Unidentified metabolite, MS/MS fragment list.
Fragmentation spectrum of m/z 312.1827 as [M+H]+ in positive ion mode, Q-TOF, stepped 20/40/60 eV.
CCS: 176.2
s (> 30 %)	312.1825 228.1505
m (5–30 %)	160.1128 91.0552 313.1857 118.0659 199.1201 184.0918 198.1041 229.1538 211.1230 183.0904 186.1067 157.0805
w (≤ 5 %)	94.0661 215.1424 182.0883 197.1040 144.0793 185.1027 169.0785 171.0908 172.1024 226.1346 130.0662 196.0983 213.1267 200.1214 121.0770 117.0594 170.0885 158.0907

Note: [M+H]+ assumed; M = 312.1827 - 1.0073 = 311.1754 Da.
Candidate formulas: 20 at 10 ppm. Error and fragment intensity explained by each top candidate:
C14H22FN5O2 -1.1 ppm, 55%
C17H21N5O +2.6 ppm, 69%
C15H26N3O2P -2.7 ppm, 44%
C9H25N7O3S +4.7 ppm, 52%
C12H21F4N5 +6.8 ppm, 44%
Highest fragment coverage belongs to C17H21N5O, which deviates by +2.6 ppm and has RDBE 10.
Main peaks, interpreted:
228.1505 C14H18N3+, loss of C3H4N2O
226.1346 C14H16N3+, loss of C3H6N2O
211.1230 C14H15N2+, loss of C3H7N3O
198.1041 C12H12N3+, loss of C5H10N2O
172.1024 C11H12N2+, loss of C6H10N3O
171.0908 C11H11N2+, loss of C6H11N3O
169.0785 C11H9N2+, loss of C6H13N3O
94.0661 C6H8N+, loss of C11H14N4O
91.0552 C7H7+, loss of C10H15N5O
Answer: N-[(3-methyl-1,2,4-oxadiazol-5-yl)methyl]-1-(2-methylphenyl)-5-propyl-1H-pyrazol-4-amine; C17H21N5O; CCCc1c(NCc2nc(C)no2)cnn1-c1ccccc1C
